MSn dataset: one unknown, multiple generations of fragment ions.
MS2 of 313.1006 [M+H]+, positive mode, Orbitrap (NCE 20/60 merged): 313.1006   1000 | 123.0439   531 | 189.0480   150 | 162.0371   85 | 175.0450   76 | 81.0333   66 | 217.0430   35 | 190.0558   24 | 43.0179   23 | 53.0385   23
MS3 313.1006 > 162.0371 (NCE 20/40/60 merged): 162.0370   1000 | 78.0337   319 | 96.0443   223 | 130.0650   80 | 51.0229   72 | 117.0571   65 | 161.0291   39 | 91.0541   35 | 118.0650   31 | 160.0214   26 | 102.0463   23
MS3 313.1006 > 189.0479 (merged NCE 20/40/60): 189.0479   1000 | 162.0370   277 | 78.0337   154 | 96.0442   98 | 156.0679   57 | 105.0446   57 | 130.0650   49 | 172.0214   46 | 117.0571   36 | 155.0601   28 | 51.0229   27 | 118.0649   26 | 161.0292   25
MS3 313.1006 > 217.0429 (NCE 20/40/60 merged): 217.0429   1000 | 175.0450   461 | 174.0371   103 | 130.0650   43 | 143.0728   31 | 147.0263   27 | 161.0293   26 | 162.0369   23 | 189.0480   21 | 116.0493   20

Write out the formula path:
C17H17N2O2S+ -(C8H9NO2)-> C9H8NS+
C17H17N2O2S+ -(C7H8O2)-> C10H9N2S+
C17H17N2O2S+ -(C6H8O)-> C11H9N2OS+
{"formula": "C17H16N2O2S", "smiles": "Cc1cc(C(=O)NCc2ccnc(-c3ccsc3)c2)c(C)o1"}
